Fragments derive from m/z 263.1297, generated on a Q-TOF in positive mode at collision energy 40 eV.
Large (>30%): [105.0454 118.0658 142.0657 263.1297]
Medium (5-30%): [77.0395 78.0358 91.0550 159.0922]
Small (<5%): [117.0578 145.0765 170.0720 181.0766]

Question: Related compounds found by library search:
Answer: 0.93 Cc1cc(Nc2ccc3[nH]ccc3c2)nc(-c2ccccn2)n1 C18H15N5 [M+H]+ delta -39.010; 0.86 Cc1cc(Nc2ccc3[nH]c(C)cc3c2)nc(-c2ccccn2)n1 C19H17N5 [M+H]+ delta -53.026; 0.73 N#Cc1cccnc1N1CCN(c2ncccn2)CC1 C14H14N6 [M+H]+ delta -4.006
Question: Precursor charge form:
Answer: [M+H]+
Question: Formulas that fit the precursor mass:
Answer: C16H14N4 (+2.2 ppm), C12H22O4S (-5.6 ppm), C15H18O4 (+7.3 ppm), C11H20FN2O2P (-8.5 ppm), C12H20ClFN2O (-9.1 ppm); 14 CHNOPSFCl formulas within 10 ppm
Question: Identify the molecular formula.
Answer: C16H14N4
Question: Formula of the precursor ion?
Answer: C16H15N4+
Question: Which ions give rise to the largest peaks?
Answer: 78.0358 C5H4N+; 77.0395 C6H5+
Question: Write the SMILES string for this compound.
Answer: Cc1cc(Nc2ccccc2)nc(-c2ccccn2)n1
